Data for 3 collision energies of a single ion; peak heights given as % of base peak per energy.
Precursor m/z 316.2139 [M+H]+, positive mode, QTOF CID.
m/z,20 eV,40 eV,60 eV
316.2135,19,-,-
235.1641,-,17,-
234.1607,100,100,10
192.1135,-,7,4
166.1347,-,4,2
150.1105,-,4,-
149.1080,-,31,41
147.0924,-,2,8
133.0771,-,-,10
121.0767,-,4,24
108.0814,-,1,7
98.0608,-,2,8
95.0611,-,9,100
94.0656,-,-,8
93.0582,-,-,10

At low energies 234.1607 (C13H20N3O+) dominates the spectrum; 95.0611 (C5H7N2+) does so at high energies.
Q: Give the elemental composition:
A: C17H25N5O
Q: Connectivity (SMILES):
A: Cc1cc(C2CCCN(C(=O)CCCn3ccnc3C)C2)n[nH]1
